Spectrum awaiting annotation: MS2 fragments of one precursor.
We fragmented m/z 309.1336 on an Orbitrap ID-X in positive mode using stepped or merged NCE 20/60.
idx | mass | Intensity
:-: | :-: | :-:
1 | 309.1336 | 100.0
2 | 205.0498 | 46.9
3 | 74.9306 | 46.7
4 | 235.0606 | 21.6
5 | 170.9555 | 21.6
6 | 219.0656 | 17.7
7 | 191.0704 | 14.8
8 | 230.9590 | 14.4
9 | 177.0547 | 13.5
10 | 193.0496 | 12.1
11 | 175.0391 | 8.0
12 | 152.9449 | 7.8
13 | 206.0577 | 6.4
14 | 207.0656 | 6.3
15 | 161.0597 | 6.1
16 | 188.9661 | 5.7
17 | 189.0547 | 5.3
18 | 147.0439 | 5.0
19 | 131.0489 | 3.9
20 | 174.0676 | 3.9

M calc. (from [M+H]+): 309.1336 - 1.0073 = 308.1263 Da
With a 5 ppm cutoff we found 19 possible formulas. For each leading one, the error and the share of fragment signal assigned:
C16H20O6 +1.1 ppm, 64%
C14H22F2O3S +1.8 ppm, 41%
C10H21N4O5P +4.4 ppm, 46%
The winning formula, C16H20O6, shows a +1.1 ppm deviation and RDBE 7.
Working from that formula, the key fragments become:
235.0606 C12H11O5+, loss of C4H10O
219.0656 C12H11O4+, loss of C4H10O2
207.0656 C11H11O4+, loss of C5H10O2
206.0577 C11H10O4+, loss of C5H11O2
205.0498 C11H9O4+, loss of C5H12O2
193.0496 C10H9O4+, loss of C6H12O2
191.0704 C11H11O3+, loss of C5H10O3
177.0547 C10H9O3+, loss of C6H12O3
175.0391 C10H7O3+, loss of C6H14O3
Cleavage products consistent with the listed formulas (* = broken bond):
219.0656 *Cc1c(OC)cc2oc(=O)ccc2c1OC
207.0656 *c1c(OC)cc2oc(=O)ccc2c1OC
206.0577 *c1c(OC)cc2oc(=O)ccc2c1OC
205.0498 *c1c(OC)cc2oc(=O)ccc2c1OC
Identify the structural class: Phenylpropanoids and polyketides > Coumarins and derivatives
Hit: Toddalolactone, C16H20O6, COc1cc2oc(=O)ccc2c(OC)c1CC(O)C(C)(C)O
